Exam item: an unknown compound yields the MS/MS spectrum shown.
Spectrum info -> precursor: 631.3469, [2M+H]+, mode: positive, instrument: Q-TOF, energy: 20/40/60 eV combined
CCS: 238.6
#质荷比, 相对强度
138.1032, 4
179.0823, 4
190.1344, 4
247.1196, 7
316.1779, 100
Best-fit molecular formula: C16H21N5O2. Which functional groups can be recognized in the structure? amide; pyrrolidine. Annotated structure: Cc1cc(C(=O)N2CCCC2c2nnc3n2CCCCC3)on1. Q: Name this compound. 3-methyl-5-(2-{5H,6H,7H,8H,9H-[1,2,4]triazolo[4,3-a]azepin-3-yl}pyrrolidine-1-carbonyl)-1,2-oxazole.
